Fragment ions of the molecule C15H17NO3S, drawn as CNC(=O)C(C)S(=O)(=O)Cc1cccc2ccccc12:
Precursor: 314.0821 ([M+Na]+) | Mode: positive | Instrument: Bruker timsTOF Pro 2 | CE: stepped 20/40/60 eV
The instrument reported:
S [>30%]: 141.0701
M [5-30%]: 314.0821, 115.0547, 109.0503
